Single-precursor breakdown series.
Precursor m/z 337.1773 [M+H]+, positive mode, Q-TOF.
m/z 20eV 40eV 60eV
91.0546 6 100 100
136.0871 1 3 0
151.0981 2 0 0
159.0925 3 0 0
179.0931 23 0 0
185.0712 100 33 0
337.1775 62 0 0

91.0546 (C7H7+) becomes the base peak at high energy, while 185.0712 (C11H9N2O+) holds that role at low energy.
1. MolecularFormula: C18H20N6O
2. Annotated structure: Cc1nc(C2CCN(C(=O)c3cnn(Cc4ccccc4)c3)C2)n[nH]1
3. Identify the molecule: 3-[1-(1-benzyl-1H-pyrazole-4-carbonyl)pyrrolidin-3-yl]-5-methyl-1H-1,2,4-triazole
